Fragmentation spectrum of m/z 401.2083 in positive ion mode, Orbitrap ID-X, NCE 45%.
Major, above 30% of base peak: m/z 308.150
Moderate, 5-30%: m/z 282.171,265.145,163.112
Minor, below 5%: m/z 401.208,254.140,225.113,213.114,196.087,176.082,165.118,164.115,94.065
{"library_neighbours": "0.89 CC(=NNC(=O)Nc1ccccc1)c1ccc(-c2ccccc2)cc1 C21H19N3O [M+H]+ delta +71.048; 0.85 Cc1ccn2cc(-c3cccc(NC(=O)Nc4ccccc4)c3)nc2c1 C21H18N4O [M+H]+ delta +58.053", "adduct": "[M+H]+", "candidate_formulas": "C23H24N6O (-0.3 ppm), C15H26ClFN10 (-1.1 ppm), C14H30ClFN6O4 (+2.3 ppm), C21H29N4O2P (-4.5 ppm); 45 CHNOPSFCl formulas within 5 ppm", "formula": "C23H24N6O", "smiles": "O=C(Nc1ccccc1)N1CCC(Nc2nc(-c3cccnc3)nc3c2CCC3)C1"}
